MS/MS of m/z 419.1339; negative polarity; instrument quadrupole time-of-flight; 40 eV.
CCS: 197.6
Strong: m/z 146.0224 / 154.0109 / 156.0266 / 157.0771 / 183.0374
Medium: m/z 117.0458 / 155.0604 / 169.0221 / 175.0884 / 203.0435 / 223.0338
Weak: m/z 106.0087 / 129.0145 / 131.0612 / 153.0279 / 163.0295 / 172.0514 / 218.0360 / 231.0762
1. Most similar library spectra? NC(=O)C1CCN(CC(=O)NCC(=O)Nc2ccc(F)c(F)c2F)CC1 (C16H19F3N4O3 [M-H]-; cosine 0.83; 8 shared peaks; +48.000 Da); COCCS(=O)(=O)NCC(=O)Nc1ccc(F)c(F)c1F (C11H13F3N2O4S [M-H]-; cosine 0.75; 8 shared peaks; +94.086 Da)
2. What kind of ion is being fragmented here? [M-H]-
3. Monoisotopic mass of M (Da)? 420.1409
4. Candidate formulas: C20H19F3N4O3 (+0.6 ppm), C10H22F6N6O3S (+8.0 ppm), C14H26F2N2O8S (+8.1 ppm), C16H23F2N4O5P (+9.0 ppm); 197 CHNOPSFCl formulas within 10 ppm
5. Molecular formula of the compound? C20H19F3N4O3
6. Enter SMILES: O=C(CNc1ccccc1N1CCCC1=O)NCC(=O)Nc1ccc(F)c(F)c1F
7. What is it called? 2-{[2-(2-oxopyrrolidin-1-yl)phenyl]amino}-N-{[(2,3,4-trifluorophenyl)carbamoyl]methyl}acetamide
